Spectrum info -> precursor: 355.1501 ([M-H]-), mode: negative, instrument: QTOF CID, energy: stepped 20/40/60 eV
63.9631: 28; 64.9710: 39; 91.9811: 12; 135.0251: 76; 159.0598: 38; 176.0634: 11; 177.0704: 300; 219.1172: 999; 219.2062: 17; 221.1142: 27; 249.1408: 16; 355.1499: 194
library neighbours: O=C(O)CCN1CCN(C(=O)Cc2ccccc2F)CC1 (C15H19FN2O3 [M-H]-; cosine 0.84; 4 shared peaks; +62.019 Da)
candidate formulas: C17H25FN2O3S (+1.1 ppm), C17H23ClF2N4 (-1.6 ppm), C11H21N10O2P (-3.6 ppm); 68 CHNOPSFCl formulas within 10 ppm
formula: C17H25FN2O3S
groups: amide, sulfonamide, benzene ring, piperidine, aryl fluoride
smiles: CC(C)S(=O)(=O)NCC1CCCN(C(=O)Cc2cccc(F)c2)C1
